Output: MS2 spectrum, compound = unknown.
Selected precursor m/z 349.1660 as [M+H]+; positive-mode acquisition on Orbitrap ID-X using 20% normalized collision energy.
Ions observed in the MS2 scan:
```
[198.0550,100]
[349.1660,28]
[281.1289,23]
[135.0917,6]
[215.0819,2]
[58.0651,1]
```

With [M+H]+ as the ion type, we get M = 349.1660 - 1.0073 = 348.1587.
Filtering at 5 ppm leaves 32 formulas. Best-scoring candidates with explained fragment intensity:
C20H20N4O2 +0.3 ppm, 100%
C13H20N10S -1.7 ppm, 100%
C15H21ClN8 +2.7 ppm, 100%
Candidates C20H20N4O2 and C13H20N10S explain the spectrum equally; C20H20N4O2 is correct (+0.3 ppm, RDBE 13).
How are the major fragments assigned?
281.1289 C17H17N2O2+, loss of C3H4N2
198.0550 C12H8NO2+, loss of C8H13N3
135.0917 C8H11N2+, loss of C12H10N2O2
The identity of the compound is O=C(NC1CC(Cn2cccn2)C1)c1ccc(Oc2cccnc2)cc1, formula C20H20N4O2.
